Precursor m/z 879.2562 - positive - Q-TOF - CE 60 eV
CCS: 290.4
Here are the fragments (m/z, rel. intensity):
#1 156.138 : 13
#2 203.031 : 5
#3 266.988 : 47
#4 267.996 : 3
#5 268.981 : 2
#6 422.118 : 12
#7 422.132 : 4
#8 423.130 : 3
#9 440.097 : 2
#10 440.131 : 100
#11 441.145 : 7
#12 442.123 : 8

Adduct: [2M+H]+
Neutral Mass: 439.1236
Formula: C19H25N3O5S2
Groups: amide, alcohol, sulfonamide, benzene ring, piperidine, thiazole
Smiles: C(CO)C1(CCO)CCN(C(=O)c2ccc(S(=O)(=O)Nc3nccs3)cc2)CC1
